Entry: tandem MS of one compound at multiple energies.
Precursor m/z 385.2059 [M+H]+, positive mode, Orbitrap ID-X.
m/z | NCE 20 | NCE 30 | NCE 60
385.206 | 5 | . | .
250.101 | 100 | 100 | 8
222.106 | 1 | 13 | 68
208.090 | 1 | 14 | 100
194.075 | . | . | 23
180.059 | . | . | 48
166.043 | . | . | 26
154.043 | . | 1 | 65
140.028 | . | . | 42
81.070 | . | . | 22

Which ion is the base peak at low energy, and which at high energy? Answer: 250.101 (C12H16N3OS+) and 208.090 (C10H14N3S+), respectively.
Which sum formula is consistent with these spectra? C21H28N4OS. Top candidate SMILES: CCc1cccc(C)c1NC(=O)CSc1nccnc1N1CCCC(C)C1.
